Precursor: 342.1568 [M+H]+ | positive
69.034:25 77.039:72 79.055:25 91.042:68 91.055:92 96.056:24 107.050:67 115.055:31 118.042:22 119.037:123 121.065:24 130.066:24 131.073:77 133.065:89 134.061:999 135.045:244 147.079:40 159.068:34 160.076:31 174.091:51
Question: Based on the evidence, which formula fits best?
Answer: C17H19N5O3
Question: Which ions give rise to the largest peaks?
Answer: 134.061 C8H8NO+, 131.073 C9H9N+, 119.037 C5H3N4+, 91.055 C7H7+, 77.039 C6H5+
Question: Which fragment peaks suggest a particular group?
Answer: 77.039 = phenyl
Question: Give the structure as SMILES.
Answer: COc1ccc(-c2nc(CCNC(=O)C(C)n3cncn3)co2)cc1
Question: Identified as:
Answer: N-{2-[2-(4-methoxyphenyl)-1,3-oxazol-4-yl]ethyl}-2-(1H-1,2,4-triazol-1-yl)propanamide
Question: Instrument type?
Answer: Bruker timsTOF Pro 2
Question: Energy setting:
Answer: 60 eV
Question: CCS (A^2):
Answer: 183.3
